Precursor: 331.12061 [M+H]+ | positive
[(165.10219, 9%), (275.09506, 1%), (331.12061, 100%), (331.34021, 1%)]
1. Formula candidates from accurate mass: C17H19N2O3P (0.0 ppm), C18H19ClN2O2 (-0.5 ppm), C10H21Cl2FN6O (-1.4 ppm), C11H19ClN8S (-2.6 ppm); 28 CHNOPSFCl formulas within 5 ppm
2. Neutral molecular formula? C18H19ClN2O2
3. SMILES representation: CCC(=O)Nc1ccc(NC(=O)CCc2ccccc2Cl)cc1
4. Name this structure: 3-(2-chlorophenyl)-N-[4-(propionylamino)phenyl]propanamide
5. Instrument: Orbitrap ID-X
6. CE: 20% (normalized)
